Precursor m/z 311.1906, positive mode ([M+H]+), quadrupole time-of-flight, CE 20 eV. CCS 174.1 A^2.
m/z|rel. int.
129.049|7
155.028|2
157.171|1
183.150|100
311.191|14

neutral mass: 310.1827
candidate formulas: C15H26N4OS (+1.9 ppm), C10H21F3N8 (-2.6 ppm), C17H24F2N2O (-7.6 ppm), C15H23FN4O2 (+9.1 ppm); 20 CHNOPSFCl formulas within 10 ppm
formula: C15H26N4OS
precursor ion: C15H27N4OS+
fragments: 183.150 C10H19N2O+, 129.049 C5H9N2S+
smiles: CC1(C)CC(NC(=O)NCCc2nccs2)CC(C)(C)N1
